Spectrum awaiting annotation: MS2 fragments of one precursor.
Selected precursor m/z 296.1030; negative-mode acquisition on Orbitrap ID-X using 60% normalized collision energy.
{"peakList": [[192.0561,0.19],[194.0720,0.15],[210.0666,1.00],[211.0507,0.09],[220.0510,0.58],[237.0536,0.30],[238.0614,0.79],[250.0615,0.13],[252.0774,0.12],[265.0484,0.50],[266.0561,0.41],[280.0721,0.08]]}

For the [M-H]- case the neutral comes to 296.1030 + 1.0073 = 297.1103 Da.
The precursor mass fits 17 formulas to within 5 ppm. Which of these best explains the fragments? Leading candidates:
C11H16ClN7O -0.7 ppm, 90%
C8H19N5O5S -1.4 ppm, 100%
C8H16F5N3O3 -3.0 ppm, 100%
C16H15N3O3 -3.6 ppm, 100%
Tied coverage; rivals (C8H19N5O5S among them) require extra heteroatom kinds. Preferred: C16H15N3O3, -3.6 ppm, RDBE 11.
Which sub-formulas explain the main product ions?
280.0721 C15H10N3O3-, loss of CH4
266.0561 C14H8N3O3-, loss of C2H6
265.0484 C14H7N3O3-, loss of C2H7
252.0774 C14H10N3O2-, loss of C2H4O
250.0615 C14H8N3O2-, loss of C2H6O
238.0614 C13H8N3O2-, loss of C3H6O
220.0510 C13H6N3O-, loss of C3H8O2
Spectrum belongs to whi-p180 (C16H15N3O3); structure given as COc1cc2ncnc(Nc3cccc(O)c3)c2cc1OC.
